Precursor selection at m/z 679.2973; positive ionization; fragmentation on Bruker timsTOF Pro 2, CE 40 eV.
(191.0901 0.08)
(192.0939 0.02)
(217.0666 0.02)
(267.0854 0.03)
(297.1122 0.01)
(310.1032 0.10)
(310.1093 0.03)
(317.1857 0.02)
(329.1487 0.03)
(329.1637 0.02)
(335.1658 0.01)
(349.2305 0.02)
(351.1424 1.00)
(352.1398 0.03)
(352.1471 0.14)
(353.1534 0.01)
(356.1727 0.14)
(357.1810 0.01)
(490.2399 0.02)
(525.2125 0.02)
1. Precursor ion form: [2M+Na]+
2. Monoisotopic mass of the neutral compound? 328.1535
3. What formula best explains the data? C17H20N4O3
4. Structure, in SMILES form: C=CCOc1ccccc1C(=O)NCc1nnc(C2CCOC2)[nH]1
